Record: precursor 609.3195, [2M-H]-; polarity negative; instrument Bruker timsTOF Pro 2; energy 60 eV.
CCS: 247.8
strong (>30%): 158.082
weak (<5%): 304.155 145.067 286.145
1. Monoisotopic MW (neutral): 305.1627
2. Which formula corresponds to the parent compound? C17H23NO4
3. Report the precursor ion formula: C34H45N2O8-
4. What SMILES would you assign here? CCc1ccc(CC(=O)N(CC(=O)O)C2CCOCC2)cc1
